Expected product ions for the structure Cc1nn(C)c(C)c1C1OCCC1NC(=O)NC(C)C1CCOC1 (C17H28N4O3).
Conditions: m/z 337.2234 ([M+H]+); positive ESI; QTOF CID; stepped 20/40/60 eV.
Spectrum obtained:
m/z 86.061   10; 109.077   10; 111.093   12; 123.093   14; 161.109   7; 166.135   13; 178.135   16; 179.123   7; 196.146   100; 222.125   11; 227.140   48; 337.224   27.
